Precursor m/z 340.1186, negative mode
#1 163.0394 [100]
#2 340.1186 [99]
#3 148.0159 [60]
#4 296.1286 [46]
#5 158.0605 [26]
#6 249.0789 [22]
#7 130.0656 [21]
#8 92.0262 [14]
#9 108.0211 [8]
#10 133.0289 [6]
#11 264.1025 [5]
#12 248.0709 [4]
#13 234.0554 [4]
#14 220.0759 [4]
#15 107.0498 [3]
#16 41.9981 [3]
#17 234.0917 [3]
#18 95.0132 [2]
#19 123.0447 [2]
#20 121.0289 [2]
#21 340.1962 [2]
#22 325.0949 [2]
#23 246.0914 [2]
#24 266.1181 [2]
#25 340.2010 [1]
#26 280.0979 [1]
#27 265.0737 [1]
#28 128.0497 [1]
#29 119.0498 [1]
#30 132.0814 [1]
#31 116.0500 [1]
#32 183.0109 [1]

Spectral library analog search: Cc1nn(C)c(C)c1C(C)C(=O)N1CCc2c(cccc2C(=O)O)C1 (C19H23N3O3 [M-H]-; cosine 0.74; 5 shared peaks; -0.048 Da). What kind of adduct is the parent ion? [M-H]-. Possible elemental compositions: C14H20ClN5O3 (+1.2 ppm), C19H19NO5 (-1.3 ppm), C14H28ClNO2S2 (+2.6 ppm), C13H28NO3PS2 (+3.1 ppm), C12H16F5N5O (-4.8 ppm); 29 CHNOPSFCl formulas within 5 ppm. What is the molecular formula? C19H19NO5. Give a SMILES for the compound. COc1ccc(OC)c(C(=O)N2CCc3c(cccc3C(=O)O)C2)c1. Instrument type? Orbitrap ID-X. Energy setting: merged NCE 20/30/60.
